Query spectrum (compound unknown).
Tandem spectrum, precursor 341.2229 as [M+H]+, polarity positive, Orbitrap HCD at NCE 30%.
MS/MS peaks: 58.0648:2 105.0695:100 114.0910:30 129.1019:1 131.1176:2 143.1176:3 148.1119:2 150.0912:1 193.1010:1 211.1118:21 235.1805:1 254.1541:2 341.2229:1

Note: [M+H]+ assumed; M = 341.2229 - 1.0073 = 340.2156 Da.
Q: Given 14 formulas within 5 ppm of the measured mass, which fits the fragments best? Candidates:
C21H28N2O2 +1.6 ppm, 100%
C18H29FN2O3 -1.8 ppm, 87%
C16H29ClN6 +4.1 ppm, 78%
Fragment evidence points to C21H28N2O2; deviation +1.6 ppm, 9 rings plus double bonds.
Given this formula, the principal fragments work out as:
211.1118 C15H15O+, loss of C6H14N2O
114.0910 C6H12NO+, loss of C15H17NO
105.0695 C8H9+, loss of C13H20N2O2
Substructures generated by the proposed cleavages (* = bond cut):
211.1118 *Cc1ccccc1OCc1ccc(C)cc1
114.0910 *CCN1CCOCC1
105.0695 *Cc1ccc(C)cc1
Best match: N-{2-[(4-methylbenzyl)oxy]benzyl}-2-(morpholin-4-yl)ethanamine (C21H28N2O2), SMILES N(CCN1CCOCC1)Cc1ccccc1OCc1ccc(C)cc1
